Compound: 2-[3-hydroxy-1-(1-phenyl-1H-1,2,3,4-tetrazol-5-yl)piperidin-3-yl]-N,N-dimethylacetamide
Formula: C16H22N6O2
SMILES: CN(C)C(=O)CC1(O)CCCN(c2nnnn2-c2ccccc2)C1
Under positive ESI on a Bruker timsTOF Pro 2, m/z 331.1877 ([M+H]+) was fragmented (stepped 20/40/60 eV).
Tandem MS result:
tall: [96.0816 [C6H10N+] 140.0712 [C7H10NO2+] 146.0718 212.1188 216.1137 240.1139 285.1717]
medium: [92.0502 [C6H6N+]]
Collision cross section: 176.0
